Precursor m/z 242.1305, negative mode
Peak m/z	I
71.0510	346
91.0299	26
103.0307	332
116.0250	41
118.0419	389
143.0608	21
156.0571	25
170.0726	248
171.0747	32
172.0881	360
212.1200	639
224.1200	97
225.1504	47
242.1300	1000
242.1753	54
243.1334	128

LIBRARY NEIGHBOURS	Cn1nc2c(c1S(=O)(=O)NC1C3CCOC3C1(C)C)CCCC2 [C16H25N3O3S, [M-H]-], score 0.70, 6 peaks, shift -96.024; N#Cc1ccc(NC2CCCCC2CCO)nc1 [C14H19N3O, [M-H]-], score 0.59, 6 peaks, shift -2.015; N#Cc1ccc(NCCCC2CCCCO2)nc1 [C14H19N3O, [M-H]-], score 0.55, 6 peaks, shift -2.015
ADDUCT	[M-H]-
FORMULA	C14H17N3O
PRECURSOR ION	C14H16N3O-
GROUPS	nitrile, pyridine
SMILES	CC1(C)C(Nc2ccc(C#N)nc2)C2CCOC21
INSTRUMENT	Bruker timsTOF Pro 2
COLLISION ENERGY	20/40/60 eV combined
CCS	158.2
